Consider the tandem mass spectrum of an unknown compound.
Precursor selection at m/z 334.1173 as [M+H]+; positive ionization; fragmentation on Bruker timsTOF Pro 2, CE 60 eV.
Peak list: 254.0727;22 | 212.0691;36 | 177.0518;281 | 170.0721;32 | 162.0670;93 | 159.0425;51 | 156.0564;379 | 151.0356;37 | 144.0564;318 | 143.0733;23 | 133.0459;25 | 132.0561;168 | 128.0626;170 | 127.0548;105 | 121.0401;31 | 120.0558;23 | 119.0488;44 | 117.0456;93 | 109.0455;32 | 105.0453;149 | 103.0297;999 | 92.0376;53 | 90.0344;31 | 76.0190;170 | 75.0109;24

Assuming [M+H]+, what neutral mass results? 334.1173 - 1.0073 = 333.1100 Da.
formula_candidates=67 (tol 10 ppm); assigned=C17H14F3N3O; error=+3.4 ppm; rdbe=11
Key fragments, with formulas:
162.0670 C8H8N3O+, loss of C9H7F3
159.0425 C8H6F3+, loss of C9H9N3O
151.0356 C9H5F2+, loss of C8H10FN3O
132.0561 C7H6N3+, loss of C10H9F3O
127.0548 C10H7+, loss of C7H8F3N3O
Matched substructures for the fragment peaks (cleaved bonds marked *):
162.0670 *C(O)CN(*)c1cc(C#N)ccn1
159.0425 *C(*)c1cccc(C(F)(F)F)c1
132.0561 *CN(*)c1cc(C#N)ccn1
This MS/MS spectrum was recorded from N#Cc1ccnc(N2CC(O)CC2c2cccc(C(F)(F)F)c2)c1, which has the formula C17H14F3N3O.
